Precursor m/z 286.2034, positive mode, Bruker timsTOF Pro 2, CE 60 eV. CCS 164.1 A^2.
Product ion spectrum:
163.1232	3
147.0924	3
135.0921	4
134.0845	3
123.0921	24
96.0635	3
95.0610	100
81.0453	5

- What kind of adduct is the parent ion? [M+H]+
- Molecular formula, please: C16H23N5
- Please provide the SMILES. Cn1nccc1CN1CCCC1c1nc2c([nH]1)CCCC2
